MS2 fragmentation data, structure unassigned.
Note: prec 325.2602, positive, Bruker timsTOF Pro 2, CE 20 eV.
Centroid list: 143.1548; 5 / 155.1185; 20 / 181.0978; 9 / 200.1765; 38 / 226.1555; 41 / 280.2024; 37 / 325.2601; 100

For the [M+H]+ case the neutral comes to 325.2602 - 1.0073 = 324.2529 Da.
10 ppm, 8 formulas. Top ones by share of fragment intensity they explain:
C10H32N10S -0.9 ppm, 87%
C17H32N4O2 +1.2 ppm, 100%
C10H29FN10O +6.0 ppm, 81%
The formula C17H32N4O2 best accounts for the observed fragments, at +1.2 ppm and RDBE 4.
Consistent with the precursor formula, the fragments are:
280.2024 C15H26N3O2+, loss of dimethylamine or ethylamine (C2H7N)
226.1555 C11H20N3O2+, loss of C6H13N
200.1765 C10H22N3O+, loss of C7H11NO
181.0978 C9H13N2O2+, loss of C8H20N2
155.1185 C8H15N2O+, loss of C9H18N2O
Likely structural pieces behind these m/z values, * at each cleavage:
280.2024 *CC1CCCCN1C(=O)CNC(=O)NC1CCCCC1
226.1555 *C(=O)NCC(=O)N1CCCCC1CN(C)C
200.1765 *NCC(=O)N1CCCCC1CN(C)C
181.0978 *C(=O)CNC(=O)NC1CCCCC1
Output: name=1-cyclohexyl-3-(2-{2-[(dimethylamino)methyl]piperidin-1-yl}-2-oxoethyl)urea; formula=C17H32N4O2; smiles=CN(C)CC1CCCCN1C(=O)CNC(=O)NC1CCCCC1
